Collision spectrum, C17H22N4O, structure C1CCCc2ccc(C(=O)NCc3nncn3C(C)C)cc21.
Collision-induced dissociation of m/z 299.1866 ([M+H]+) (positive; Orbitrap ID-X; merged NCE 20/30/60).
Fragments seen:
over 30%: 159.080 | 5 to 30%: 299.187	91.054	149.096	129.069	131.085	116.062 | up to 5%: 257.140	124.087
